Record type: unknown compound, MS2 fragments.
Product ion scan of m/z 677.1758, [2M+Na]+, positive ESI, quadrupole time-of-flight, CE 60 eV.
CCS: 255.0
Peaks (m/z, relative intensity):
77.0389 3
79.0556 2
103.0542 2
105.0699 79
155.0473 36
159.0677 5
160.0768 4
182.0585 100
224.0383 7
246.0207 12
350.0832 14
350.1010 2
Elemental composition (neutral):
C18H17NO3S
Report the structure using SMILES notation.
CC(c1ccccc1)S(=O)(=O)Cc1cc(-c2ccccc2)on1
